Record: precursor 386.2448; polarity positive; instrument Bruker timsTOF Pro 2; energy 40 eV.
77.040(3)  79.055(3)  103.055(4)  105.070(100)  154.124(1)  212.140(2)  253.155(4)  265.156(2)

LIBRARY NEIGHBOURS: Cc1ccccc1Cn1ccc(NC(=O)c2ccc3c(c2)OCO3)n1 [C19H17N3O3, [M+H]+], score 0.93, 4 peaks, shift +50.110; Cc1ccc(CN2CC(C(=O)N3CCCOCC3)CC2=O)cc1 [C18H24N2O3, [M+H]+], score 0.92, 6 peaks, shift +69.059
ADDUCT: [M+H]+
FORMULA: C22H31N3O3
PRECURSOR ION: C22H32N3O3+
FRAGMENTS: 253.155 C13H21N2O3+; 105.070 C8H9+; 103.055 C8H7+
SMILES: Cc1ccc(CN2CC(C(=O)N3CCC(NC(=O)C(C)C)CC3)CC2=O)cc1
